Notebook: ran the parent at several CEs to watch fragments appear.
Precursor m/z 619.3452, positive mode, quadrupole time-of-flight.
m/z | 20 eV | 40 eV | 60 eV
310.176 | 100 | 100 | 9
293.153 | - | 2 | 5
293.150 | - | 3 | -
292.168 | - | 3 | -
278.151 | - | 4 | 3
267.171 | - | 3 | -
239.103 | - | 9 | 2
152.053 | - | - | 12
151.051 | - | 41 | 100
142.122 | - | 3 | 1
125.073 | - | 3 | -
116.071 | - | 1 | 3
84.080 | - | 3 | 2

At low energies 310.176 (C15H24N3O4+) dominates the spectrum; 151.051 (C7H7N2O2+) does so at high energies.
{"adduct": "[2M+H]+", "fragments": "310.176 C15H24N3O4+; 151.051 C7H7N2O2+", "formula": "C15H23N3O4", "smiles": "Cn1cc(C(N)=O)cc1C(=O)N1CC(COC)OC(C)(C)C1"}
